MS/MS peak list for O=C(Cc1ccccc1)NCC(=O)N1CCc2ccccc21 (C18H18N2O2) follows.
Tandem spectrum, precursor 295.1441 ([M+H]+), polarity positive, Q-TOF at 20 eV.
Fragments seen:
30-100% at m/z 120.081 [C8H10N+].
5-30% at m/z 148.077 [C9H10NO+], 176.069 [C10H10NO2+], 177.100, 91.055 [C7H7+].
0-5% at m/z 277.138, 132.081 [C9H10N+], 148.088.
CCS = 170.6
